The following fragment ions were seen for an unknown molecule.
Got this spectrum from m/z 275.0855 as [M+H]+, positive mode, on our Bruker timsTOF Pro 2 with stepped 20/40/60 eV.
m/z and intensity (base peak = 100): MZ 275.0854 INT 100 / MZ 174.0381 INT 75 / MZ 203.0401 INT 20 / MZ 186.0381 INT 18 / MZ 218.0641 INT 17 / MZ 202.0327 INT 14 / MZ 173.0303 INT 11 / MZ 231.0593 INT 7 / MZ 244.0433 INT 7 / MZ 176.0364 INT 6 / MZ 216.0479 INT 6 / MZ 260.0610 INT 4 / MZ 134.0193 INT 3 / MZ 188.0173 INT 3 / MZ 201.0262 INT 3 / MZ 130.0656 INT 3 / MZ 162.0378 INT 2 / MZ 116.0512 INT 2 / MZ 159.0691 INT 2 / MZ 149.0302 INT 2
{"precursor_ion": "C14H15N2O2S+", "fragments": "203.0401 C11H9NOS+; 186.0381 C11H8NS+; 174.0381 C10H8NS+", "formula": "C14H14N2O2S", "rdbe": "9", "smiles": "CNC(=O)c1cnc(C=Cc2ccc(OC)cc2)s1"}
